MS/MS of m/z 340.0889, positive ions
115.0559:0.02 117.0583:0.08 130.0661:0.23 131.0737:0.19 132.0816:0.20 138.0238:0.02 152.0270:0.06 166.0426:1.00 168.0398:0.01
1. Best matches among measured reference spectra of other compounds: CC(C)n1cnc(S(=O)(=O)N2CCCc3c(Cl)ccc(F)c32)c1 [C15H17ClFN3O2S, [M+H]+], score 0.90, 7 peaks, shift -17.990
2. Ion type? [M+H]+
3. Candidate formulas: C15H18ClN3O2S (+2.4 ppm), C12H22Cl2F3NS (+4.2 ppm), C18H14FN3OS (-7.5 ppm); 91 CHNOPSFCl formulas within 10 ppm
4. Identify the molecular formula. C15H18ClN3O2S
5. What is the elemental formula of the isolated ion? C15H19ClN3O2S+
6. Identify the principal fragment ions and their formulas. 166.0426 C7H8N3S+; 152.0270 C6H6N3S+; 132.0816 C9H10N+; 131.0737 C9H9N+; 130.0661 C9H8N+; 117.0583 C8H7N+
7. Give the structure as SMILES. CC(C)n1cnc(S(=O)(=O)N2CCCc3cccc(Cl)c32)c1
8. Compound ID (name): 8-chloro-1-{[1-(propan-2-yl)-1H-imidazol-4-yl]sulfonyl}-1,2,3,4-tetrahydroquinoline
9. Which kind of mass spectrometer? Bruker timsTOF Pro 2
10. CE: 60 eV
11. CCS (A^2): 174.9
